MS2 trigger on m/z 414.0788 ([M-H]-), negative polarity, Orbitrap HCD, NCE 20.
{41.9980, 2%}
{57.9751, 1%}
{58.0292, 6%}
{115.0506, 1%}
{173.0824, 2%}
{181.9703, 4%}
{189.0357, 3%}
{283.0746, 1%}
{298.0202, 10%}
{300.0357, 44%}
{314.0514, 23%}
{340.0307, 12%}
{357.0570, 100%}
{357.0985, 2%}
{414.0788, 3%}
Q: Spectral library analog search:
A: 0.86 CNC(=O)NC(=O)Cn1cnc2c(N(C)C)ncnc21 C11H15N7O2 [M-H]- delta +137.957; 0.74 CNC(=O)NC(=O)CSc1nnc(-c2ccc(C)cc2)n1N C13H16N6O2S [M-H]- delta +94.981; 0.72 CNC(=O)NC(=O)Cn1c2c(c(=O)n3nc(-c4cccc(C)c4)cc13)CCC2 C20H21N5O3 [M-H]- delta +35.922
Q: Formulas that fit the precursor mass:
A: C15H17N3O11 (-0.6 ppm), C16H15F6NO5 (+1.5 ppm), C21H19Cl2N3O2 (+1.6 ppm), C19H18ClN5O2S (-2.2 ppm), C13H22NO12P (-4.5 ppm); 110 CHNOPSFCl formulas within 5 ppm
Q: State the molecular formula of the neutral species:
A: C19H18ClN5O2S
Q: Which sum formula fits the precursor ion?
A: C19H17ClN5O2S-
Q: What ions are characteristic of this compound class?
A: 41.9980 = cyanate
Q: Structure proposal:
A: CNC(=O)NC(=O)CSc1nnc(Cc2ccccc2)n1-c1ccc(Cl)cc1
